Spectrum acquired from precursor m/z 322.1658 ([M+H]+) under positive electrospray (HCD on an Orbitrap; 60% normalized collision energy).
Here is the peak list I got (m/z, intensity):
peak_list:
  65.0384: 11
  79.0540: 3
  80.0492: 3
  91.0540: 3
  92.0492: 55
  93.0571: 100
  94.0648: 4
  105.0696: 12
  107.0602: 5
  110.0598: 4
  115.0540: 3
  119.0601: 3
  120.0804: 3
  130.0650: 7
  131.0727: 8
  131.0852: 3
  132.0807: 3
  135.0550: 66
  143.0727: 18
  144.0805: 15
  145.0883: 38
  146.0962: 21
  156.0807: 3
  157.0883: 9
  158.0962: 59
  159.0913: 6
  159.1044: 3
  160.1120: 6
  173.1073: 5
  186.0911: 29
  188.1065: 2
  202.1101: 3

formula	C18H19N5O
precursor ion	C18H20N5O+
fragments	135.0550 C7H7N2O+; 119.0601 C7H7N2+; 107.0602 C6H7N2+; 105.0696 C8H9+; 94.0648 C6H8N+; 93.0571 C6H7N+; 92.0492 C6H6N+; 91.0540 C7H7+
smiles	c1(C)cc(C)ccc1-n1nnc(C(=O)NCc2cccnc2)c1C
